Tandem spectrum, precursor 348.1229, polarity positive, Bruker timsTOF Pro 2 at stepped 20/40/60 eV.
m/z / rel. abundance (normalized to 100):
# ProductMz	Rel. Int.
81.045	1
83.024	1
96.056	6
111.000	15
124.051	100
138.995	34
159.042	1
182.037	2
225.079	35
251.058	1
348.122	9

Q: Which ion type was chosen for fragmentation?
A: [M+H]+
Q: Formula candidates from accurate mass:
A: C16H18ClN5O2 (+2.1 ppm), C22H18FNS (+3.5 ppm), C13H22ClN5O2S (-7.6 ppm); 77 CHNOPSFCl formulas within 10 ppm
Q: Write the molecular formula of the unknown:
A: C16H18ClN5O2
Q: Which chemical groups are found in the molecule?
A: amide, urea, benzene ring, piperazine, pyrazole, aryl chloride
Q: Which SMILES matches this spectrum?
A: c1ccc(Cl)cc1C(=O)N1CCN(C(=O)Nc2ccnn2C)CC1
